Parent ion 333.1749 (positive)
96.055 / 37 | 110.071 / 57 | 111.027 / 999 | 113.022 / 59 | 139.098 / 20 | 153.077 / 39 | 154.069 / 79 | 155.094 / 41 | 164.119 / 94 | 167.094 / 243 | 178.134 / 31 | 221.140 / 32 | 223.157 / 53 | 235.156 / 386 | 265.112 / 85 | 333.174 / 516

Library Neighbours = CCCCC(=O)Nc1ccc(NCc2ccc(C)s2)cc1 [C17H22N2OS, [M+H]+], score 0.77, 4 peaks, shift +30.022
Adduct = [M+H]+
Formula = C17H24N4OS
Groups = amide, tertiary amine, thiophene, pyrazole
Smiles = Cc1ccsc1CN(C)CC(=O)Nc1ccnn1C1CCCC1
Instrument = Bruker timsTOF Pro 2
Collision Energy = 20 eV
Ccs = 179.7
